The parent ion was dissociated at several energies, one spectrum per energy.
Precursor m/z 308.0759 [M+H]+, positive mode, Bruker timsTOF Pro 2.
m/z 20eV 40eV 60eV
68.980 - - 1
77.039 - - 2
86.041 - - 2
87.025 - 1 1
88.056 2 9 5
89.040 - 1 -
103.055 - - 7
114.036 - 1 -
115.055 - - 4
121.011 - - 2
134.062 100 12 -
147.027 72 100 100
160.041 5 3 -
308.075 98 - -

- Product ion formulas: 134.062 C5H9FNO2+
- Formula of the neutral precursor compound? C15H14FNO3S
- Inferred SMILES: O=C(Cc1csc2ccccc12)N1CCC(F)(C(=O)O)C1
